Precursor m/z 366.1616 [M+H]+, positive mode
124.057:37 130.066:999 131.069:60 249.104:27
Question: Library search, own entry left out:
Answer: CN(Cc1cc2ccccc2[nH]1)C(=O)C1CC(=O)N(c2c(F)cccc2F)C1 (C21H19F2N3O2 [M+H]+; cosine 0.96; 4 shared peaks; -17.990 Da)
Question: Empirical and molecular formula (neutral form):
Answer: C21H20FN3O2
Question: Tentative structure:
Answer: Fc1ccc(N2CC(C(=O)N(C)Cc3cc4ccccc4[nH]3)CC2=O)cc1
Question: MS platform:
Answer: Bruker timsTOF Pro 2
Question: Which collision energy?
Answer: 40 eV
Question: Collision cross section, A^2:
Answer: 176.0
